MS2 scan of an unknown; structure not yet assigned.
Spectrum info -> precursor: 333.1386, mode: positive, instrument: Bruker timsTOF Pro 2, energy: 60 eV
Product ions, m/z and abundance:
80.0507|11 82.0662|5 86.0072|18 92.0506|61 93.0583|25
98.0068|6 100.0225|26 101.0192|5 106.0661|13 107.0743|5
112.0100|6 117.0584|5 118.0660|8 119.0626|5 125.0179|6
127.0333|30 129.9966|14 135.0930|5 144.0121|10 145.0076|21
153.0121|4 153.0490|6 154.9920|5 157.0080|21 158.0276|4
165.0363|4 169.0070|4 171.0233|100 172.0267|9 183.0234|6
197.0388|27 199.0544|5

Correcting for [M+H]+, the parent compound comes out at 333.1386 - 1.0073 = 332.1313 Da.
Searched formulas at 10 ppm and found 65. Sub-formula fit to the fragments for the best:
C13H21FN4O3S -1.6 ppm, 98%
C16H20N4O2S +1.9 ppm, 99%
C14H25N2O3PS -3.1 ppm, 96%
C15H25ClN2O2S -3.6 ppm, 96%
C16H20N4O2S is favoured by the fragmentation data (+1.9 ppm; RDBE 9).
Assign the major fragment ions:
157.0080 C5H5N2O2S+, loss of C11H16N2
129.9966 C4H4NO2S+, loss of C12H17N3
127.0333 C5H7N2S+, loss of C11H14N2O2
106.0661 C7H8N+, loss of C9H13N3O2S
100.0225 C4H6NS+, loss of C12H15N3O2
93.0583 C6H7N+, loss of C10H14N3O2S
92.0506 C6H6N+, loss of C10H15N3O2S
86.0072 C3H4NS+, loss of C13H17N3O2
80.0507 C5H6N+, loss of C11H15N3O2S
Suggested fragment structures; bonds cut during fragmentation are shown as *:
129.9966 *OC(=O)c1cnc(*)s1
93.0583 *Cc1ccccn1
92.0506 *Cc1ccccn1
86.0072 *c1cnc(*)s1
Pretty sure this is CCOC(=O)c1cnc(N2CCN(Cc3ccccn3)CC2)s1 - formula checks out as C16H20N4O2S.
